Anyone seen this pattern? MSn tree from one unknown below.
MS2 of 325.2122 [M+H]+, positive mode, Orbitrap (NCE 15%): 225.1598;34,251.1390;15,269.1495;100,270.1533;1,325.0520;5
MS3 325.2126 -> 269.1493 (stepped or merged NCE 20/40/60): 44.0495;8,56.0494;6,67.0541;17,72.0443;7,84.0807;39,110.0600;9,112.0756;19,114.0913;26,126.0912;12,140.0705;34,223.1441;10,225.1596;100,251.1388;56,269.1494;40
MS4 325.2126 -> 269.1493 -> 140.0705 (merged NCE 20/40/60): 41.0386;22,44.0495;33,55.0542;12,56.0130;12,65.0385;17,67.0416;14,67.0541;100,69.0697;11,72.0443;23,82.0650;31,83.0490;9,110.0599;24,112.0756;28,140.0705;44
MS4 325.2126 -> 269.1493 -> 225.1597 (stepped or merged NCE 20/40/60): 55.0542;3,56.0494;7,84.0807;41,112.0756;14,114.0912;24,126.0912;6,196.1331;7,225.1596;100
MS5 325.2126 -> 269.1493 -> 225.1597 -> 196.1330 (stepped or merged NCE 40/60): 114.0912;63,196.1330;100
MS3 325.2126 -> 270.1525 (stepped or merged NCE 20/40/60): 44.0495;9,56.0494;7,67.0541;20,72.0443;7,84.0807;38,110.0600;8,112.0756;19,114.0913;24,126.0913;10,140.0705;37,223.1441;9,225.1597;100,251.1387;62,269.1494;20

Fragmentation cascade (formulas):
C17H29N2O4+ -(C4H8)-> C13H21N2O4+ -(C6H11NO2)-> C7H10NO2+
C17H29N2O4+ -(C4H8)-> C13H21N2O4+ -(CO2)-> C12H21N2O2+ -(CH3N)-> C11H18NO2+
FORMULA: C17H28N2O4
SMILES: CC(C)(C)OC(=O)N1CCCC(C(=O)N2CC3COCC3C2)C1
